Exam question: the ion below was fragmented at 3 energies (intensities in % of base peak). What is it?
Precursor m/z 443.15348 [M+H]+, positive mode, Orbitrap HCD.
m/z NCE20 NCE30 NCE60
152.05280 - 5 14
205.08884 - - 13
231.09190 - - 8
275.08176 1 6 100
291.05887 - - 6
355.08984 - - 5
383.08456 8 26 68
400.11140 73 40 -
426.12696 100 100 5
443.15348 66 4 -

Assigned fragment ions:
426.12696 C25H20N3O2S+; 400.11140 C23H18N3O2S+; 383.08456 C23H15N2O2S+; 205.08884 C15H11N+; 152.05280 C8H10NS+
Q: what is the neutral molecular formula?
C25H22N4O2S
Any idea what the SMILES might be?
CN1CCc2c(sc(NC(=O)c3cc(-c4ccccc4)nc4ccccc34)c2C(N)=O)C1
